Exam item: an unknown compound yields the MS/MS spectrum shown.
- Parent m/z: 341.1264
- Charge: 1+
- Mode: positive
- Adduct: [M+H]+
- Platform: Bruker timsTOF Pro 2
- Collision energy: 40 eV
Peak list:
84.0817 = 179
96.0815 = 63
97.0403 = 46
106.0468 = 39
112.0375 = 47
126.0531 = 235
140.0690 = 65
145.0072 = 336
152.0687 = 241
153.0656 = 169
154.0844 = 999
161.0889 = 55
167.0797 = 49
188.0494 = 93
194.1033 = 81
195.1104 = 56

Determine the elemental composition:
C12H19F3N4O2S
Enter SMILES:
CC1CN(CC(F)(F)F)CCN(S(=O)(=O)c2ccnn2C)C1
